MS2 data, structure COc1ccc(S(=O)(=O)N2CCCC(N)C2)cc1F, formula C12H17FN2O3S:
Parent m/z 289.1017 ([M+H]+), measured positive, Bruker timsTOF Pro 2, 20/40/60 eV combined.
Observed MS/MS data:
# big peaks (30-100%)
125.040 [C7H6FO+]; 189.002 [C7H6FO3S+]; 272.076 [C12H15FNO3S+]
# mid-size peaks (5-30%)
95.030 [C6H4F+]; 110.017 [C6H3FO+]; 141.035; 218.029 [C8H9FNO3S+]; 289.103 [C12H18FN2O3S+]
CCS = 166.8
